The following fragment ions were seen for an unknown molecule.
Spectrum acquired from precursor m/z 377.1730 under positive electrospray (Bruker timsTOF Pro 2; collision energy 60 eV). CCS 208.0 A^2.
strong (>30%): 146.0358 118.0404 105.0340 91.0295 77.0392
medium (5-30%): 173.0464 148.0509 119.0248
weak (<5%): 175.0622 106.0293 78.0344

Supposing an [M+H]+ ion, M works out to 377.1730 - 1.0073 = 376.1657 Da.
A 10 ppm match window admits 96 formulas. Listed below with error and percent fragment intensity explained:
C15H23F3N6S +0.1 ppm, 100%
C17H21FN6O3 -0.5 ppm, 100%
C18H25N4O3P -1.9 ppm, 100%
C19H25ClN4O2 -2.3 ppm, 100%
C20H20N6O2 +2.5 ppm, 100%
Candidate C20H20N6O2 preferred (+2.5 ppm, RDBE 14); candidates such as C15H23F3N6S achieve the same coverage only with more heteroatom kinds.
Here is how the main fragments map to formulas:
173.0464 C8H5N4O+, loss of C12H16N2O
119.0248 C6H3N2O+, loss of C14H18N4O
105.0340 C7H5O+, loss of C13H16N6O; benzoyl
91.0295 C5H3N2+, loss of C15H18N4O2
77.0392 C6H5+, loss of C14H16N6O2; phenyl
Fragment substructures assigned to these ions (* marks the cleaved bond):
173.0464 *C(=O)c1ccc(-n2cncn2)nc1
105.0340 *C(=O)c1ccccc1
77.0392 *c1ccccc1
Answer: C20H20N6O2, C1CN(C(=O)c2ccc(-n3cncn3)nc2)CCC1NC(=O)c1ccccc1
